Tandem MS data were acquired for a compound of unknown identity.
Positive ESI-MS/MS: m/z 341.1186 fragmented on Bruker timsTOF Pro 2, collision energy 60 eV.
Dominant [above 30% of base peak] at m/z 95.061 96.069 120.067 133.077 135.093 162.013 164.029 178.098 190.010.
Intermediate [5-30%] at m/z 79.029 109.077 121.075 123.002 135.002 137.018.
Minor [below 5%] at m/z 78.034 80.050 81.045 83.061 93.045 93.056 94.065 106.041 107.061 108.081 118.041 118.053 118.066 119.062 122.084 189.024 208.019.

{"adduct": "[M+H]+", "precursor_ion": "C16H17N6OS+", "formula": "C16H16N6OS", "groups": "amide; imidazole; thiazole; pyrimidine", "smiles": "Cc1cn2c(n1)CCC(NC(=O)c1csc(-c3ncccn3)n1)C2"}
